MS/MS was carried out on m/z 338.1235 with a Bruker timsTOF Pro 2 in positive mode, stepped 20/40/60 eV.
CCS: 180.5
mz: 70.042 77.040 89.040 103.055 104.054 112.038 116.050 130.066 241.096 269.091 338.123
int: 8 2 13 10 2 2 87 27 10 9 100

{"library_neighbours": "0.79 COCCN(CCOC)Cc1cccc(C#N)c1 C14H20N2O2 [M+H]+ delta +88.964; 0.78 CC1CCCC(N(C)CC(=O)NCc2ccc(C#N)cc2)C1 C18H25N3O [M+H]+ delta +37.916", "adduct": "[M+H]+", "neutral_mass": "337.1150", "formula": "C15H14F3N5O", "precursor_ion": "C15H15F3N5O+", "fragments": "269.091 C13H12F3N2O+, 241.096 C12H12F3N2+, 70.042 C2H4N3+", "rdbe": "10", "smiles": "c1cc(C#N)ccc1CN(CC(F)(F)F)C(=O)C(C)n1cncn1", "name": "N-[(4-cyanophenyl)methyl]-2-(1H-1,2,4-triazol-1-yl)-N-(2,2,2-trifluoroethyl)propanamide"}
